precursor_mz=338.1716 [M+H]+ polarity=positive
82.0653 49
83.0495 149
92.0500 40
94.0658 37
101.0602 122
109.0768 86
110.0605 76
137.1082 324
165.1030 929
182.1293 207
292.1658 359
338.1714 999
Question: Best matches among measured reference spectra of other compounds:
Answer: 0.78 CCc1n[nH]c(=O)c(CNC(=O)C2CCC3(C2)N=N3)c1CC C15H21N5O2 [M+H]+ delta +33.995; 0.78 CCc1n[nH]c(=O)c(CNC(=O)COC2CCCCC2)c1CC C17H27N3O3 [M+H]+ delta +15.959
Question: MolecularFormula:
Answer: C16H23N3O5
Question: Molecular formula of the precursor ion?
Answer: C16H24N3O5+
Question: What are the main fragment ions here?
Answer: 292.1658 C15H22N3O3+; 182.1293 C9H16N3O+; 165.1030 C9H13N2O+; 137.1082 C8H13N2+; 83.0495 C5H7O+
Question: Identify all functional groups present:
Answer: carboxylic acid; amide
Question: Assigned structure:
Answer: CCc1n[nH]c(=O)c(CNC(=O)C2CC(C)C(C(=O)O)O2)c1CC
Question: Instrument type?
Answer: Bruker timsTOF Pro 2
Question: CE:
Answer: 20/40/60 eV combined
Question: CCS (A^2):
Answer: 176.9
